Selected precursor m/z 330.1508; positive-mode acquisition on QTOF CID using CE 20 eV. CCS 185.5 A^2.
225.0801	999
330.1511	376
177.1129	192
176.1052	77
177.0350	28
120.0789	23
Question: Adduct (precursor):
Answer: [M+Na]+
Question: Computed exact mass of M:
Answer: 307.1606
Question: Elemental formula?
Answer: C17H25NO2S
Question: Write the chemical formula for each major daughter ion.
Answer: 225.0801 C9H16NNaO2S+; 177.1129 C9H16NNaO+; 176.1052 C9H15NNaO+
Question: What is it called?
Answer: N-cyclohexyl-2-[(2-methylphenyl)methanesulfinyl]propanamide
Question: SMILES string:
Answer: Cc1ccccc1CS(=O)C(C)C(=O)NC1CCCCC1
